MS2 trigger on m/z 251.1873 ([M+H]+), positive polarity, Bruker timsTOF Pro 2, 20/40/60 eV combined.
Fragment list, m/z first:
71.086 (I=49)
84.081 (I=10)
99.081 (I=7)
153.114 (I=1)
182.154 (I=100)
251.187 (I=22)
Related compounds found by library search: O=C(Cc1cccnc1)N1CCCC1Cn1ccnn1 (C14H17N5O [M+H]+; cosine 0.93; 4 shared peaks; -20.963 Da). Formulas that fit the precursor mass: C10H23FN4O2 (-1.9 ppm), C13H22N4O (+2.6 ppm), C11H27N2O2P (-4.0 ppm), C12H27ClN2O (-4.7 ppm), C12H26O5 (+8.0 ppm). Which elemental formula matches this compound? C13H22N4O. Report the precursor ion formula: C13H23N4O+. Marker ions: 84.081 = tetrahydropyridinium (piperidine type). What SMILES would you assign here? CCC(C)(C)C(=O)N1CCCC(n2cncn2)C1.
